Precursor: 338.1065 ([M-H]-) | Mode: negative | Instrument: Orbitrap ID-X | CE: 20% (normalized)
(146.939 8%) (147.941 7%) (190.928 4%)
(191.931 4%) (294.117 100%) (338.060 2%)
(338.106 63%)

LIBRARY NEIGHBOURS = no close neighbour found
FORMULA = C16H21NO5S
GROUPS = carboxylic acid, sulfonamide, benzene ring, pyrrolidine
SMILES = CC1C(C(=O)O)CCN1S(=O)(=O)c1ccc2c(c1)CC(C)(C)O2
